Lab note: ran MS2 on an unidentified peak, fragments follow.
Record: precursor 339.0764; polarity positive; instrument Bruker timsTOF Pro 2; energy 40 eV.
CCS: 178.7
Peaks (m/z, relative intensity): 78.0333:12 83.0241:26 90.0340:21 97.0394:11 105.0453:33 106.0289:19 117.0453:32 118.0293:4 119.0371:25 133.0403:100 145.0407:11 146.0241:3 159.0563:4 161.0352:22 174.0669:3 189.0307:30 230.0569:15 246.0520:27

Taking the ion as [M+H]+, the neutral mass is 339.0764 - 1.0073 = 338.0691 Da.
Taking C13H14N4O5S from the 112 candidates at 10 ppm (+1.9 ppm error, RDBE 9).
Going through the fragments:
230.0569 C11H8N3O3+, loss of C2H7NO2S
174.0669 C9H8N3O+, loss of C4H7NO4S
118.0293 C7H4NO+, loss of C6H11N3O4S
106.0289 C6H4NO+, loss of C7H11N3O4S
97.0394 C4H5N2O+, loss of C9H10N2O4S
90.0340 C6H4N+, loss of C7H11N3O5S
83.0241 C3H3N2O+, loss of C10H12N2O4S
Observed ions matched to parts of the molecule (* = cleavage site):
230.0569 *c1ccc2c(c1)oc(=O)n2Cc1nc(C)no1
97.0394 *Cc1nc(C)no1
83.0241 *c1nc(C)no1
Confirmed: c1(=O)oc2cc(S(=O)(=O)N(C)C)ccc2n1Cc1nc(C)no1 (C13H14N4O5S).
